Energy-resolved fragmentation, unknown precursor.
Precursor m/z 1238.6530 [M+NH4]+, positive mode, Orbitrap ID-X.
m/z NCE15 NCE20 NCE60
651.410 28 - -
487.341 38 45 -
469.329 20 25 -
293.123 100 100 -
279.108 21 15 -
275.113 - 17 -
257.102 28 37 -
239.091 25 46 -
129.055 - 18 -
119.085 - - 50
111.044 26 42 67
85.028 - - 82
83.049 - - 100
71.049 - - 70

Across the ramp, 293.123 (C12H21O8+) is the base peak at the low end and 83.049 (C5H7O+) at the high end.
Give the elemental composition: C59H96O26
What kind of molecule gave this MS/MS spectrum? Lipids and lipid-like molecules > Prenol lipids > Terpene glycosides
Biosynthetic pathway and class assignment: Terpenoids / Triterpenoids / Oleanane triterpenoids
Resolved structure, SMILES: CC1OC(OC2C(O)COC(OC3C(C)OC(OC4C(OC(=O)C56CCC(C)(C)CC5C5=CCC7C8(C)CC(O)C(OC9OC(C)C(O)C(O)C9O)C(C)(CO)C8CCC7(C)C5(C)CC6O)OC(C)C(O)C4O)C(O)C3O)C2O)C(O)C(O)C1O
